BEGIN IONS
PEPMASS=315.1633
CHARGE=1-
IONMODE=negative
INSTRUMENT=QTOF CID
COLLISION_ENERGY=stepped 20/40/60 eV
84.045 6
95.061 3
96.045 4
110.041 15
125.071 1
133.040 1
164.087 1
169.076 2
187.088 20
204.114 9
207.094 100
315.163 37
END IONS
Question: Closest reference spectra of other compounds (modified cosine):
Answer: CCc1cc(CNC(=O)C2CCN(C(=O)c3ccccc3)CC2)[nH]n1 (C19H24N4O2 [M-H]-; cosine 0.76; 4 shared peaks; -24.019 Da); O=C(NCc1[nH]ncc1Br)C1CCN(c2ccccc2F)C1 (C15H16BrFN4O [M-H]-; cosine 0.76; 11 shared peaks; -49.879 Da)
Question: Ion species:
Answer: [M-H]-
Question: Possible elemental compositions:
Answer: C17H21FN4O (+2.0 ppm), C17H24N4S (-5.0 ppm), C18H30Cl2 (-5.9 ppm), C12H21F5N4 (+6.1 ppm); 25 CHNOPSFCl formulas within 10 ppm
Question: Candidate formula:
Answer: C17H21FN4O
Question: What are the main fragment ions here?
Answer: 207.094 C11H12FN2O-; 204.114 C11H14N3O-; 187.088 C11H11N2O-; 110.041 C6H5FN-; 84.045 C4H6NO-
Question: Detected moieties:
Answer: amide, aniline nitrogen, benzene ring, pyrrolidine, pyrazole, aryl fluoride
Question: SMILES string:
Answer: CCc1cc(CNC(=O)C2CCN(c3ccccc3F)C2)[nH]n1
